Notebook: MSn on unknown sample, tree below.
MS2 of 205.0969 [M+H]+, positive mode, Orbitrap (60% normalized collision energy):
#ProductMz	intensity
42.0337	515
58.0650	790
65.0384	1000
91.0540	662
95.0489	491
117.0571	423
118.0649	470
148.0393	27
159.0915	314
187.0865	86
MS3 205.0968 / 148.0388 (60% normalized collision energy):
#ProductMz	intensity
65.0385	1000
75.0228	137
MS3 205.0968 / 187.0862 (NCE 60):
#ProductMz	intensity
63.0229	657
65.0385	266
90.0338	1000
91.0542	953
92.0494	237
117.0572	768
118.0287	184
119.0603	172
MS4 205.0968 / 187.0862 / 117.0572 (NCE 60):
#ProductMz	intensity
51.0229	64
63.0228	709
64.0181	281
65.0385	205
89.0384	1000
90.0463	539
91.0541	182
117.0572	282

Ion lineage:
C11H13N2O2+, minus C3H7N gives C8H6NO2+
C11H13N2O2+, minus H2O gives C11H11N2O+, minus C3H4NO gives C8H7N+
Question: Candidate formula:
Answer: C11H12N2O2
Question: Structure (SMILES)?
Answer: CC1=NN(c2ccc(C(=O)O)cc2)CC1
